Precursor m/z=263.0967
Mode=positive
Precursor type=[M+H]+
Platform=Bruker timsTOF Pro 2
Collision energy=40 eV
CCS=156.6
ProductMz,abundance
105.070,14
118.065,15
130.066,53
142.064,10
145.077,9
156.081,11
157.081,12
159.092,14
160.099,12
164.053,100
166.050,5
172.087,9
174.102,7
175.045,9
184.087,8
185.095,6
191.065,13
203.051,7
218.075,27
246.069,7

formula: C12H14N4OS
smiles: Cc1ccc(-n2cnnc2SCC(N)=O)c(C)c1
name: 2-{[4-(2,4-dimethylphenyl)-4H-1,2,4-triazol-3-yl]sulfanyl}acetamide
